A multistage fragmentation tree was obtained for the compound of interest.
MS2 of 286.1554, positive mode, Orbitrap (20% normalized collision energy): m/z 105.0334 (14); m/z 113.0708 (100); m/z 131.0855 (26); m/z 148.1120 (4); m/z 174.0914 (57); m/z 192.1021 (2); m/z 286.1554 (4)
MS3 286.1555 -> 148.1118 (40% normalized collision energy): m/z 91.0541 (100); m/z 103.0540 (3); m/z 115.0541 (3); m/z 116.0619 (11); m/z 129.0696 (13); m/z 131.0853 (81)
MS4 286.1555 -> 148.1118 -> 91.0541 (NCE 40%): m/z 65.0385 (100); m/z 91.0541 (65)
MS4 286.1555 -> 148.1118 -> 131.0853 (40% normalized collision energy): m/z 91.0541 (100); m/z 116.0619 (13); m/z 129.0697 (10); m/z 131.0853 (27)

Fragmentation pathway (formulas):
C16H20N3O2+ -(C6H6N2O2)-> C10H14N+ -(C3H7N)-> C7H7+
C16H20N3O2+ -(C6H6N2O2)-> C10H14N+ -(H3N)-> C10H11+
- What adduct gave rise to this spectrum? [M+H]+
- Assigned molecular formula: C16H19N3O2
- Suggested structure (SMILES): Cc1cc(CNC(=O)N2CCCC2c2ccccc2)no1
